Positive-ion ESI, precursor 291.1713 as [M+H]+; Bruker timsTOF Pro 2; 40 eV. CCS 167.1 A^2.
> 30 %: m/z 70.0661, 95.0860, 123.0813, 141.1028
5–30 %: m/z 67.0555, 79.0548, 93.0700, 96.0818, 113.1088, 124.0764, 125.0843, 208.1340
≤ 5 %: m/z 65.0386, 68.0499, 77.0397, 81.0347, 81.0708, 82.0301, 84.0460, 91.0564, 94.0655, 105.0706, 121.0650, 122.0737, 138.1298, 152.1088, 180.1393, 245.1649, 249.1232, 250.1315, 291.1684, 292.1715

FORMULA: C16H22N2O3
FRAGMENTS: 141.1028 C7H13N2O+, 124.0764 C7H10NO+, 123.0813 C8H11O+, 95.0860 C7H11+, 70.0661 C4H8N+
SMILES: C=CCN1CCC(N2C(=O)CC3(CCCCC3)C2=O)C1=O
